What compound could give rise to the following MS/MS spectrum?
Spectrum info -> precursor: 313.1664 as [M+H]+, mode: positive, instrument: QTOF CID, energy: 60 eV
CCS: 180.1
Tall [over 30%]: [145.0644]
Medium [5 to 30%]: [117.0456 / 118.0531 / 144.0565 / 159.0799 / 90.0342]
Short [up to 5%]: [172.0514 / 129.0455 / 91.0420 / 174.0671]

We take [M+H]+, so the intact neutral weighs 313.1664 - 1.0073 = 312.1591 Da.
Taking C17H20N4O2 from the 30 candidates at 10 ppm (+1.6 ppm error, RDBE 10).
Fragment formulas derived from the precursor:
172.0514 C9H6N3O+, loss of C8H15NO
144.0565 C8H6N3+, loss of C9H15NO2
129.0455 C8H5N2+, loss of C9H16N2O2
90.0342 C6H4N+, loss of C11H17N3O2
Annotated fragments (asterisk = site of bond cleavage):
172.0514 *C(=O)c1ccc2c(N)ncnc2c1
144.0565 *c1ccc2c(N)ncnc2c1
129.0455 *c1ccc2c(*)ncnc2c1
Formula C17H20N4O2 - structure C1CC1CC1COCCN1C(=O)c1ccc2c(N)ncnc2c1.
Stereochemistry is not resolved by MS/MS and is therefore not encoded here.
